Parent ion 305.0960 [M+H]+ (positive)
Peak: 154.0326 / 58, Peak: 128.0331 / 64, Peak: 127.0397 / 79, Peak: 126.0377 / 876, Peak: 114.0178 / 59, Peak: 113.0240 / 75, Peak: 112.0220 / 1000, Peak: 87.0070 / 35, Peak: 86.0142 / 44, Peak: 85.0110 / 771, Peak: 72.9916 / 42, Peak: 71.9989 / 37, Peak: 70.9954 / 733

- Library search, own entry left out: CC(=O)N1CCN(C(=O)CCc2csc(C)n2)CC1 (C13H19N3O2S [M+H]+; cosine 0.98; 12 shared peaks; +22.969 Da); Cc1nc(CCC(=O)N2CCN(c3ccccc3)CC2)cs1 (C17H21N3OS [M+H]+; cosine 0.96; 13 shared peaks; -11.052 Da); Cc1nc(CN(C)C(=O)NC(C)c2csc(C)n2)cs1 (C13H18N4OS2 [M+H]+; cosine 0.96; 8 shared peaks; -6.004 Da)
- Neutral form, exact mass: 304.0882
- Molecular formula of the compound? C15H16N2O3S
- Molecular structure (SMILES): COC(=O)c1ccc(NC(=O)CCc2csc(C)n2)cc1
- Molecule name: methyl 4-[3-(2-methyl-1,3-thiazol-4-yl)propanamido]benzoate
- Instrument: Bruker timsTOF Pro 2
- Which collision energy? 60 eV
- Collision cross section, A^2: 176.4
